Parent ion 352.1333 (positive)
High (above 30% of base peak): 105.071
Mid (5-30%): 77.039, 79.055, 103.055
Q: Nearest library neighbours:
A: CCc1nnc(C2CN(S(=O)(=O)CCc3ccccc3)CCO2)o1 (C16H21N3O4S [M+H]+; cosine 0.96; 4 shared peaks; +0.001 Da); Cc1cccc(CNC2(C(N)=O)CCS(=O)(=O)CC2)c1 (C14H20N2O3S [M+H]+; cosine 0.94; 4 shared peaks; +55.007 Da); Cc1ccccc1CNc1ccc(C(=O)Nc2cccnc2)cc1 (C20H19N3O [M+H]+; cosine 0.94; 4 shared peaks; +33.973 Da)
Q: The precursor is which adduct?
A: [M+H]+
Q: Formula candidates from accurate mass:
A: C11H24F3N3O2S2 (-0.5 ppm), C16H21N3O4S (+2.1 ppm), C15H24Cl2FN3O (-5.8 ppm); 75 CHNOPSFCl formulas within 10 ppm
Q: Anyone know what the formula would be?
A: C16H21N3O4S
Q: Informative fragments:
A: 77.039 = phenyl
Q: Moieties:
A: sulfonamide, benzene ring, morpholine
Q: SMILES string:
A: Cc1cccc(CS(=O)(=O)N2CC(C)OC(c3nc(C)no3)C2)c1
Q: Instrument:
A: Bruker timsTOF Pro 2
Q: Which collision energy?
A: 60 eV
Q: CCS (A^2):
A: 175.0
